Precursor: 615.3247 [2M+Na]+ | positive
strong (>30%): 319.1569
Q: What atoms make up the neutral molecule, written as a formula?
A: C14H24N4OS
Q: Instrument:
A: Bruker timsTOF Pro 2
Q: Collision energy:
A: 40 eV
Q: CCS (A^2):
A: 249.4
